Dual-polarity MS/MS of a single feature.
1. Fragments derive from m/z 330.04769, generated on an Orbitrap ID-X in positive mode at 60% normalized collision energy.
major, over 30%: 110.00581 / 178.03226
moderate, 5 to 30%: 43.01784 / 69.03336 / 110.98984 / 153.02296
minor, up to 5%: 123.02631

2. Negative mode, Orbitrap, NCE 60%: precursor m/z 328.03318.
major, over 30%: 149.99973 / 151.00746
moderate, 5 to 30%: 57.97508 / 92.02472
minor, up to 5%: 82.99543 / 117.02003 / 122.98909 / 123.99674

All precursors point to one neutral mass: 329.0404 from 330.04769 as [M+H]+; 329.0405 from 328.03318 as [M-H]-.
1. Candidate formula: C14H11N5OS2
2. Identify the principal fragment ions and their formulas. from the [M+H]+ precursor, 178.03226 C9H8NOS+, 153.02296 C5H5N4S+, 110.98984 C5H3OS+, 110.00581 C5H4NS+
3. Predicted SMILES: Cc1oc(-c2cccs2)nc1CSc1ncnc2nc[nH]c12
